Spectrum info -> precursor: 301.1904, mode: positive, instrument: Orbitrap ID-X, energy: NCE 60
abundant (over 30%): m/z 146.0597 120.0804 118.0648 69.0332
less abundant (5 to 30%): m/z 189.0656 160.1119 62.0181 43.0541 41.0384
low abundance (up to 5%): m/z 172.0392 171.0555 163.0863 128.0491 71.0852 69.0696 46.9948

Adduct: [M+H]+
Neutral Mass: 300.1838
Formula: C18H24N2O2
Smiles: CC(C)CCNC(=O)c1cccc2c1CCN2C(=O)C1CC1
Name: 1-CYCLOPROPANECARBONYL-N-(3-METHYLBUTYL)-2,3-DIHYDRO-1H-INDOLE-4-CARBOXAMIDE
